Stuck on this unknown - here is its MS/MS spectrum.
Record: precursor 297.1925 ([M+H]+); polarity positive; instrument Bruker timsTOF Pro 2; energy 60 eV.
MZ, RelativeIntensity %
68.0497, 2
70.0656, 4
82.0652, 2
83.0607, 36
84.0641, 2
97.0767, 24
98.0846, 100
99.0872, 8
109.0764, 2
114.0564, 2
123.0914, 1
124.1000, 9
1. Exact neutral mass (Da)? 296.1848
2. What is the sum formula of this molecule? C14H24N4O3
3. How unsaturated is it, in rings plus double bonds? 5
4. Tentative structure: Cc1noc(C2CN(C(CC(C)C)C(=O)O)CCN2C)n1
